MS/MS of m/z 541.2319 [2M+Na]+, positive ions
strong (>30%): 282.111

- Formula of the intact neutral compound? C15H17NO3
- Instrument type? Bruker timsTOF Pro 2
- Energy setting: 40 eV
- CCS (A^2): 232.8
